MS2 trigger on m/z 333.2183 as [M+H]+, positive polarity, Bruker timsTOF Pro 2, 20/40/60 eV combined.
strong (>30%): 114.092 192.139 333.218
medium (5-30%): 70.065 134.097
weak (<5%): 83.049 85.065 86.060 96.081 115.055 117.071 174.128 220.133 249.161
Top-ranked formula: C19H28N2O3
Give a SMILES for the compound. Cc1ccccc1C1CN(C(=O)CNCC2CCCO2)C(C)CO1
